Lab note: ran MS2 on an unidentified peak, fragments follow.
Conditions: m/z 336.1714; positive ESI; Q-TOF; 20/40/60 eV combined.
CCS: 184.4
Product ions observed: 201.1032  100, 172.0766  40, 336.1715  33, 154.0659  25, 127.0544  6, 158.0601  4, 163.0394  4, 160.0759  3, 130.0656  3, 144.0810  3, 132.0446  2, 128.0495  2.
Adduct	[M+H]+
Neutral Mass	335.1634
Precursor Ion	C20H22N3O2+
Fragments	201.1032 C12H13N2O+, 172.0766 C11H10NO+, 160.0759 C10H10NO+, 158.0601 C10H8NO+, 154.0659 C11H8N+, 130.0656 C9H8N+, 127.0544 C10H7+
Formula	C20H21N3O2
Smiles	Cc1ccccc1NC(=O)CN1CCC2(C1)C(=O)Nc1ccccc12
Name	N-(2-methylphenyl)-2-{2-oxo-1,2-dihydrospiro[indole-3,3'-pyrrolidin]-1'-yl}acetamide
